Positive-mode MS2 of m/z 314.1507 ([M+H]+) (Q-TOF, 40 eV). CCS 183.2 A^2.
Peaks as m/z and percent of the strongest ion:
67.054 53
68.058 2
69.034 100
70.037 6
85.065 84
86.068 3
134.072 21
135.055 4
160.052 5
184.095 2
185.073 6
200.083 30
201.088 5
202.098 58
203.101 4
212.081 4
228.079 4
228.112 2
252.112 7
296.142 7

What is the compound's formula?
C17H19N3O3
Propose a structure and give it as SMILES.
O=C(Nc1cccc(-c2noc(C3CC3)n2)c1)C1CCOCC1
